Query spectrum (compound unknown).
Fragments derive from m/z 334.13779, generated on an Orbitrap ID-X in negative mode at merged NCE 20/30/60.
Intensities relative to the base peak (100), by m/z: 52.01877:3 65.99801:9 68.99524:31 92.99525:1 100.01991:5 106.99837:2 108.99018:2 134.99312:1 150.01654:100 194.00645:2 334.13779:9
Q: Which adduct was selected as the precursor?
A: [M-H]-
Q: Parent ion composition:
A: C14H19F3N3O3-
Q: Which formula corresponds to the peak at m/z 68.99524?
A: CF3-
Q: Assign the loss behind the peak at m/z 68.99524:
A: C13H19N3O3
Q: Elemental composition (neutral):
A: C14H20F3N3O3
Q: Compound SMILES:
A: Cc1noc(C(F)(F)F)c1C(=O)NCC(C)(C)N1CCOCC1
